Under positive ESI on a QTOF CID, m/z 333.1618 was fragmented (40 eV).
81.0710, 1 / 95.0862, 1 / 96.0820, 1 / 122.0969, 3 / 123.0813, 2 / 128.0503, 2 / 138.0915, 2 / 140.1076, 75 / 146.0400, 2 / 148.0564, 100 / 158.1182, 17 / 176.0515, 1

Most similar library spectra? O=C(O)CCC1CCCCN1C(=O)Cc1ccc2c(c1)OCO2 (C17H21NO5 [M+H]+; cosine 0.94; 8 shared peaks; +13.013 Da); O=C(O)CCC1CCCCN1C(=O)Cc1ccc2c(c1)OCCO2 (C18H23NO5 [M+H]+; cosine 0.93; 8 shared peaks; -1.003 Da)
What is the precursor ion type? [M+H]+
What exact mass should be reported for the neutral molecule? 332.1536
Top-ranked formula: C18H21FN2O3
Assign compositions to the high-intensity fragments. 158.1182 C8H16NO2+; 148.0564 C9H7FN+; 140.1076 C8H14NO+; 122.0969 C8H12N+
Structure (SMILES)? C1(CCC(=O)O)CCCCN1C(=O)Cc1c[nH]c2cc(F)ccc12
Identify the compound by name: 3-{1-[2-(6-fluoro-1H-indol-3-yl)acetyl]piperidin-2-yl}propanoic acid
